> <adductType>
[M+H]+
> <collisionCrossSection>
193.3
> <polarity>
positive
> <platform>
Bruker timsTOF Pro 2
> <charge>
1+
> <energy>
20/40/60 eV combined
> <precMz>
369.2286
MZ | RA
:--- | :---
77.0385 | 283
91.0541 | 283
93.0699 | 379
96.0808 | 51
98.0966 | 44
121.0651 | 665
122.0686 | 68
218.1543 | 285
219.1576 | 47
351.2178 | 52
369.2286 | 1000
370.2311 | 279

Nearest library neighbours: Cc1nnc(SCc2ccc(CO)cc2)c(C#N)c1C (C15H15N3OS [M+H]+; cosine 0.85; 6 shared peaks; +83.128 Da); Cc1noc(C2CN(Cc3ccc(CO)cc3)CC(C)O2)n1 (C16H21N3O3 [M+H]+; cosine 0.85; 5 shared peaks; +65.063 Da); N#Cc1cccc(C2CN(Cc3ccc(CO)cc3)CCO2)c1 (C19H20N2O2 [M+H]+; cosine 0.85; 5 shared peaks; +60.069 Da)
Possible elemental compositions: C21H28N4O2 (+0.3 ppm), C17H33FO7 (+0.8 ppm), C14H25FN10O (+4.5 ppm), C13H33ClN8S (-6.6 ppm), C14H33N4O5P (+6.7 ppm); 39 CHNOPSFCl formulas within 10 ppm
What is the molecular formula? C21H28N4O2
Fragment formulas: 351.2178 C21H27N4O+; 218.1543 C14H20NO+; 121.0651 C8H9O+; 98.0966 C6H12N+; 96.0808 C6H10N+; 93.0699 C7H9+; 91.0541 C7H7+; 77.0385 C6H5+
Detected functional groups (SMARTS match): amide, alcohol, tertiary amine, benzene ring, pyrimidine
Compound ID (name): N-(1-{[4-(hydroxymethyl)phenyl]methyl}azepan-4-yl)-N-[(pyrimidin-5-yl)methyl]acetamide
Predicted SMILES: CC(=O)N(Cc1cncnc1)C1CCCN(Cc2ccc(CO)cc2)CC1
